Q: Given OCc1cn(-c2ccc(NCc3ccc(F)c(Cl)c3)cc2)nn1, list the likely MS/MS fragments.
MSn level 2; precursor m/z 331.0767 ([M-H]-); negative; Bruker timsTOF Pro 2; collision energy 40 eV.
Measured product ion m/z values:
92.051 99
118.069 78
119.061 498
128.992 687 C6H3ClF-
130.055 76
143.061 981 C9H7N2-
145.076 358
146.062 105
173.071 999
271.040 229
271.046 715
285.059 30
